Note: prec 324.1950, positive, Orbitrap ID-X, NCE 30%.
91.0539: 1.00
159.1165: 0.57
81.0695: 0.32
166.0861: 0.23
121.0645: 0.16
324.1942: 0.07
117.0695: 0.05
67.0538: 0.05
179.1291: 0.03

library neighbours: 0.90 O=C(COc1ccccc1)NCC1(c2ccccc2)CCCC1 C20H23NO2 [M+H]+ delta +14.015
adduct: [M+H]+
candidate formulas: C13H29N3O4S (-0.5 ppm), C14H22FN7O (+2.3 ppm), C21H25NO2 (-2.5 ppm), C14H25N7S (-4.6 ppm); 12 CHNOPSFCl formulas within 5 ppm
formula: C21H25NO2
